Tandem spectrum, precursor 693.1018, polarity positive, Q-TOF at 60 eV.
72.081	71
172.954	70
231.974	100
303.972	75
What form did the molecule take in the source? [2M+H]+
Deduce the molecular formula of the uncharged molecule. C14H16Cl2N2O4
Structure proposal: CC(C)C(NC(=O)CNC(=O)c1ccc(Cl)c(Cl)c1)C(=O)O
